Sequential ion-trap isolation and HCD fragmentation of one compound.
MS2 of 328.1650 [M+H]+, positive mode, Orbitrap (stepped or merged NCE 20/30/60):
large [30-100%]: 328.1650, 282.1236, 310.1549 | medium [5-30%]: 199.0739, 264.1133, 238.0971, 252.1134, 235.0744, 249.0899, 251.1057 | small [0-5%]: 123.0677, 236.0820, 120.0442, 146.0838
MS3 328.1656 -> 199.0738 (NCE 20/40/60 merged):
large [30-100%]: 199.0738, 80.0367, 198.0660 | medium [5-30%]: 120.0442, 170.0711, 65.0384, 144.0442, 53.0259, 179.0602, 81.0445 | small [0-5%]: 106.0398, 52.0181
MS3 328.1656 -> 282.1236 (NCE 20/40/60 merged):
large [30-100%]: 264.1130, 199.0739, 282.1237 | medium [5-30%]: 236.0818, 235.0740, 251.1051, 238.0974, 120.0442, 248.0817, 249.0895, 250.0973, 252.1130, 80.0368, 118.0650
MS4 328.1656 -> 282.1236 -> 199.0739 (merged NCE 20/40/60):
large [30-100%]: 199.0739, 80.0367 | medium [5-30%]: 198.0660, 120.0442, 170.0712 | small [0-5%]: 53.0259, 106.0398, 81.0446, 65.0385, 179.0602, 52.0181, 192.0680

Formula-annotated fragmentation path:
C18H22N3O3+ -(C7H13O2)-> C11H9N3O+
C18H22N3O3+ -(C2H6O)-> C16H16N3O2+ -(C5H7O)-> C11H9N3O+
1. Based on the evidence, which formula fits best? C18H21N3O3
2. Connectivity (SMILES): c1(NC(=O)c2cc(C3CCOCC3)ncn2)ccccc1OCC
